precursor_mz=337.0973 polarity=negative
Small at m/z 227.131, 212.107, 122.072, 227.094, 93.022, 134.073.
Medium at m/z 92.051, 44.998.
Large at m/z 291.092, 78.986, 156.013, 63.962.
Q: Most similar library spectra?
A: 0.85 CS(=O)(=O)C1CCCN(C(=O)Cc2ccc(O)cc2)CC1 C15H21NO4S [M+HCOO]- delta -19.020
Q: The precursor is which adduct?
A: [M+HCOO]-
Q: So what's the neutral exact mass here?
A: 292.0994
Q: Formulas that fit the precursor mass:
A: C12H18ClFN2O3 (+0.3 ppm), C13H16N4O2S (-1.0 ppm), C8H17ClN8S (+1.9 ppm), C14H22Cl2O2 (-2.0 ppm); 22 CHNOPSFCl formulas within 5 ppm
Q: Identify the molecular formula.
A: C13H16N4O2S
Q: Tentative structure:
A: CCc1cc(NCc2ccc(S(C)(=O)=O)nc2)ncn1
Q: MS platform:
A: Orbitrap ID-X, MSn scans merged into one pseudo-MS2
Q: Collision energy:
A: stepped or merged NCE 15/20/40/60
